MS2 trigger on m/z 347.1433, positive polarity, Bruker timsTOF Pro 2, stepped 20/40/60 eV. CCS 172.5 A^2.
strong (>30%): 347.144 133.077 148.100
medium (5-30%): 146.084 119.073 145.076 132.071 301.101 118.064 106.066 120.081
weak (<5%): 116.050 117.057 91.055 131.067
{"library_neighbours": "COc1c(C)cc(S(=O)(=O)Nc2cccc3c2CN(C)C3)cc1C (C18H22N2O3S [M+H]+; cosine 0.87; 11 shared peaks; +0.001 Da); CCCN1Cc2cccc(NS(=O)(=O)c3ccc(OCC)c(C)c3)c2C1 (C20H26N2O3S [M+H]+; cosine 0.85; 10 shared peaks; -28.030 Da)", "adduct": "[M+H]+", "formula": "C18H22N2O3S", "smiles": "c1cc2c(c(NS(=O)(=O)c3cccc(COCC)c3)c1)CN(C)C2", "name": "3-(ethoxymethyl)-N-(2-methyl-2,3-dihydro-1H-isoindol-4-yl)benzene-1-sulfonamide"}
